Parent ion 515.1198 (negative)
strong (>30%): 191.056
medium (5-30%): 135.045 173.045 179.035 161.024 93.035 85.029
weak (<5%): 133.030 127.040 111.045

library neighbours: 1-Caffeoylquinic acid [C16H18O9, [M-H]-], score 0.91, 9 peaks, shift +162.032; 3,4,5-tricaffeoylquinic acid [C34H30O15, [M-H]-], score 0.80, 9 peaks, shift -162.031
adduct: [M-H]-
candidate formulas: C16H32ClF2N2O8PS (-0.5 ppm), C25H24O12 (+0.6 ppm), C17H30FN4O7PS2 (-1.3 ppm), C22H36Cl2FO2PS2 (+3.0 ppm), C18H21FN6O11 (+3.6 ppm); 286 CHNOPSFCl formulas within 5 ppm
formula: C25H24O12
precursor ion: C25H23O12-
class: Organooxygen compounds / Alcohols and polyols
np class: Shikimates and Phenylpropanoids > Phenylpropanoids (C6-C3) > Cinnamic acids and derivatives
groups: carboxylic acid; ester; phenol; alcohol; benzene ring
smiles: O=C(C=Cc1ccc(O)c(O)c1)OC1CC(OC(=O)C=Cc2ccc(O)c(O)c2)(C(=O)O)CC(O)C1O
name: Cynarin
reported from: Echinacea angustifolia, Cynara cardunculus, Echinacea purpurea, Xanthium strumarium, among others
instrument: Orbitrap ID-X
collision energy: NCE 60%
